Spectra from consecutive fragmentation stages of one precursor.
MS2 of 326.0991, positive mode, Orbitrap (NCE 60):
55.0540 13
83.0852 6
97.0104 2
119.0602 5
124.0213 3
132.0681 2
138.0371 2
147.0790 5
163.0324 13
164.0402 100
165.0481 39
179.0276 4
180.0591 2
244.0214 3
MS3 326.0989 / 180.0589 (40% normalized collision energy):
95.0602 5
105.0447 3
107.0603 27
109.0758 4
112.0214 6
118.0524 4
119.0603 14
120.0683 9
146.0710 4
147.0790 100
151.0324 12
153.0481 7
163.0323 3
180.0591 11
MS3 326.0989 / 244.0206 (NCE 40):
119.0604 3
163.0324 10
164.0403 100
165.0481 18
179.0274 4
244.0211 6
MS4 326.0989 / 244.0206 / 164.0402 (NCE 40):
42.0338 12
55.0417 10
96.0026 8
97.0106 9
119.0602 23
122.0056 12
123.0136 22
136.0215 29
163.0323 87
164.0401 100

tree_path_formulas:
C14H20N3O2S2+, minus C6H10 gives C8H10N3O2S2+, minus H2NO2S gives C8H8N2S+
Q: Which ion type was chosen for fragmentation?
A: [M+H]+
Q: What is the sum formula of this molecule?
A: C14H19N3O2S2
Q: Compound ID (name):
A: N-CYCLOHEXYL-4-(1-METHYL-1H-PYRAZOL-5-YL)THIOPHENE-2-SULFONAMIDE
Q: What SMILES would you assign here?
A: Cn1nccc1-c1csc(S(=O)(=O)NC2CCCCC2)c1
